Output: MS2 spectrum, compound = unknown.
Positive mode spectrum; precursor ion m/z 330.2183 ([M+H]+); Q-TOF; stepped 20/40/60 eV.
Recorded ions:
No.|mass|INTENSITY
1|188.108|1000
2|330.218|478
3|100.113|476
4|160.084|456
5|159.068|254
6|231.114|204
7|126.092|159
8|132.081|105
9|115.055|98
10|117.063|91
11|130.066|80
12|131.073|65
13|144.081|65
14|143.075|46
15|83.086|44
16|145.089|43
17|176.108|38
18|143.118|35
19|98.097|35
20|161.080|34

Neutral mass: 329.2103
Molecular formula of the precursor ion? C19H28N3O2+
Major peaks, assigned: 231.114 C13H15N2O2+; 188.108 C12H14NO+; 159.068 C10H9NO+; 132.081 C9H10N+; 130.066 C9H8N+; 126.092 C7H12NO+; 115.055 C9H7+; 100.113 C6H14N+
What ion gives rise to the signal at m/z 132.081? C9H10N+
Q: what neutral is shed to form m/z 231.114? C6H13N
Diagnostic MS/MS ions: 130.066 = indolylmethyl (quinolinium)
Provide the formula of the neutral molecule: C19H27N3O2
double_bond_equivalents: 8
Which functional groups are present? urea; benzene ring; indole; pyrrolidine
SMILES: CCOc1cccc2[nH]cc(CCNC(=O)N3CCC(CC)C3)c12
